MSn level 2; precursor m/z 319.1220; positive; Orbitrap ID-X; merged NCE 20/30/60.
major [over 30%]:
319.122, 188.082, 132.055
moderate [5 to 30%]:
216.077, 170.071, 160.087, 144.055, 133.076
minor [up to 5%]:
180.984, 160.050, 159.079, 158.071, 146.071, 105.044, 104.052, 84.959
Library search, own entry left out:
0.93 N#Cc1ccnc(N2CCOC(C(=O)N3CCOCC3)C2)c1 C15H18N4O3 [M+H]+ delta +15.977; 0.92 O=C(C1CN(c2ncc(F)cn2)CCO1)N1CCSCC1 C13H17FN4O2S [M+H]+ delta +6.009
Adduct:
[M+H]+
Neutral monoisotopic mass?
318.1150
Empirical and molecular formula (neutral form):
C15H18N4O2S
Interpreted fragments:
188.082 C10H10N3O+; 160.087 C9H10N3+; 132.055 C7H6N3+
Suggested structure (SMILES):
N#Cc1cccnc1N1CCOC(C(=O)N2CCSCC2)C1
